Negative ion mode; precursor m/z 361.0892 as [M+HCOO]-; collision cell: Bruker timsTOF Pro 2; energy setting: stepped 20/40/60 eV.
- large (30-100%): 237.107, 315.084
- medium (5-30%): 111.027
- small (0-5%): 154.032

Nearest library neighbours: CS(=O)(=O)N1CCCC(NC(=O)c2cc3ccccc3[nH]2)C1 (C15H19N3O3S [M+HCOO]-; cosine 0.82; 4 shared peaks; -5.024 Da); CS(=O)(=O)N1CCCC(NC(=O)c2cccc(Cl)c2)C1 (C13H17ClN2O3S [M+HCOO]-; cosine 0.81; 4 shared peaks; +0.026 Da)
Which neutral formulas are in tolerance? C13H20N2O3S2 (-1.7 ppm), C10H21FN2O4S2 (-5.3 ppm), C9H19F2N4O2PS (-7.7 ppm); 63 CHNOPSFCl formulas within 10 ppm
Elemental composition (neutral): C13H20N2O3S2
Q: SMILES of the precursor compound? O=S(C)(=O)N1CCCC1CNC(=O)CCc1ccsc1
